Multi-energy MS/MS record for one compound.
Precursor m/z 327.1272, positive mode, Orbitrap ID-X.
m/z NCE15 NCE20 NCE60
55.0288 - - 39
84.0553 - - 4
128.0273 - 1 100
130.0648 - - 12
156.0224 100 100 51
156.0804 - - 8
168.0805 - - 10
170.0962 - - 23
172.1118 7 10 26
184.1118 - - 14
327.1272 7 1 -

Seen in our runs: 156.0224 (C5H6N3OS+) tops the low-energy scan, 128.0273 (C4H6N3S+) tops the high-energy scan.
- Name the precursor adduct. [M+H]+
- Dominant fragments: 184.1118 C13H14N+; 172.1118 C12H14N+; 170.0962 C12H12N+; 156.0224 C5H6N3OS+; 130.0648 C9H8N+; 128.0273 C4H6N3S+
- Give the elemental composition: C17H18N4OS
- Any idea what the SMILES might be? Cn1cnnc1SCC(=O)n1c2c(c3ccccc31)CCCC2
- Name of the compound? 9-{[(4-methyl-4H-1,2,4-triazol-3-yl)sulfanyl]acetyl}-2,3,4,9-tetrahydro-1H-carbazole
